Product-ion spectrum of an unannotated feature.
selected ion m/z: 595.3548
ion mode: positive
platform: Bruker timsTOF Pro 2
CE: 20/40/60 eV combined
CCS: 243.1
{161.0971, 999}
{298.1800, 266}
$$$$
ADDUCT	[2M+H]+
PRECURSOR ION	C38H47N2O4+
FRAGMENTS	298.1800 C19H24NO2+; 161.0971 C11H13O+
FORMULA	C19H23NO2
SMILES	CC1(C)Cc2cc(CNCc3cccc(CO)c3)ccc2O1
